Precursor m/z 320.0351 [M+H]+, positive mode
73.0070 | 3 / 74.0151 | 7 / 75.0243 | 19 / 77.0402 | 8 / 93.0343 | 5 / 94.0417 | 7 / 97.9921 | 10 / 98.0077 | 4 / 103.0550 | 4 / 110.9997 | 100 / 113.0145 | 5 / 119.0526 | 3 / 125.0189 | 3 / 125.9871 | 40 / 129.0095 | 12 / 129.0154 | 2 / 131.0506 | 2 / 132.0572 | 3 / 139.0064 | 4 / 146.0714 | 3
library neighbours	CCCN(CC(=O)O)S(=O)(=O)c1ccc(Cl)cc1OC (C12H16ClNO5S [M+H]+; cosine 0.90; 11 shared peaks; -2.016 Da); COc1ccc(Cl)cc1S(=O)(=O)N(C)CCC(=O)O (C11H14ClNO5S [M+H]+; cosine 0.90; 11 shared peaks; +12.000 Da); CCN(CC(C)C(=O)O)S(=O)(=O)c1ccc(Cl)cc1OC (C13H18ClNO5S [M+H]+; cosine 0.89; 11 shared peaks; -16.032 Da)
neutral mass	319.0281
candidate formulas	C12H14ClNO5S (-0.9 ppm), C7H12Cl2FN5O4 (+8.7 ppm), C11H6ClF4N5 (+9.5 ppm); 78 CHNOPSFCl formulas within 10 ppm
formula	C12H14ClNO5S
fragments	129.0095 C6H6ClO+; 110.9997 C6H4Cl+; 77.0402 C6H5+; 75.0243 C6H3+; 74.0151 C6H2+
smiles	C=CCN(CC(=O)O)S(=O)(=O)c1ccc(Cl)cc1OC
instrument	Bruker timsTOF Pro 2
collision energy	60 eV
ccs	185.9
